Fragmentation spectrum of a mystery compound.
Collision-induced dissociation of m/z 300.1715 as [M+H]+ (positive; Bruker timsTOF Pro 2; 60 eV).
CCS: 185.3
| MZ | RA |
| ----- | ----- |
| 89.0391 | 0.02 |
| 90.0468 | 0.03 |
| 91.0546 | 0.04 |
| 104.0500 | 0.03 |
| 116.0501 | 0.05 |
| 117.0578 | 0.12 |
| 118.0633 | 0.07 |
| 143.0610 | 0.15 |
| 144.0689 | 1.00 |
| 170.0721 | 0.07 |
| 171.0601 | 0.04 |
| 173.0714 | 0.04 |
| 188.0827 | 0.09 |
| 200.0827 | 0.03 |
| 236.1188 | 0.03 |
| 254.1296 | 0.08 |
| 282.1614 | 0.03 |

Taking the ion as [M+H]+, the neutral mass is 300.1715 - 1.0073 = 299.1642 Da.
The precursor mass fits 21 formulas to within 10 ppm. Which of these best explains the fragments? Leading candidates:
C17H21N3O2 +2.8 ppm, 93%
C10H18FN9O +8.0 ppm, 74%
C12H19F2N7 -9.3 ppm, 69%
On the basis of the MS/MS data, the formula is C17H21N3O2 (+2.8 ppm; 9 rings and double bonds).
Here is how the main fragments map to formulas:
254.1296 C15H16N3O+, loss of C2H6O
188.0827 C10H10N3O+, loss of C7H12O
170.0721 C10H8N3+, loss of C7H14O2
144.0689 C9H8N2+, loss of C8H14NO2
143.0610 C9H7N2+, loss of C8H15NO2
117.0578 C8H7N+, loss of C9H15N2O2
116.0501 C8H6N+, loss of C9H16N2O2
Fragmentation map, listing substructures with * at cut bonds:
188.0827 *NC(=O)c1ccc(-n2ccnc2)cc1
144.0689 *c1ccc(-n2ccnc2)cc1
143.0610 *c1ccc(-n2ccnc2)cc1
Annotation: O=C(NCC1(O)CCCCC1)c1ccc(-n2ccnc2)cc1, C17H21N3O2
Isomeric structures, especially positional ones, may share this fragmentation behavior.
